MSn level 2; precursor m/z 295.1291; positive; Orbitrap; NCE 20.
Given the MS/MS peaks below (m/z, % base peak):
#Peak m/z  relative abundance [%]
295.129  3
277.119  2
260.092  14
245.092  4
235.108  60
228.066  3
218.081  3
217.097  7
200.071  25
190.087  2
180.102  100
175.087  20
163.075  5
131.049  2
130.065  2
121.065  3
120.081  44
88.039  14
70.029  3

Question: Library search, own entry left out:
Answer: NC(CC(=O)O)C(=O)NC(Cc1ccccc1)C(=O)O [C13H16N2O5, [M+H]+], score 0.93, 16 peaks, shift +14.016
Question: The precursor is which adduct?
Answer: [M+H]+
Question: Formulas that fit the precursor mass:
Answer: C20H16F2 (-0.6 ppm), C14H18N2O5 (+0.9 ppm), C17H17F3O (-4.5 ppm); 16 CHNOPSFCl formulas within 5 ppm
Question: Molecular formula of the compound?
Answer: C14H18N2O5
Question: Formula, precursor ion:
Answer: C14H19N2O5+
Question: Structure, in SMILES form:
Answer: COC(=O)C(Cc1ccccc1)NC(=O)C(N)CC(=O)O
Question: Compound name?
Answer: aspartame
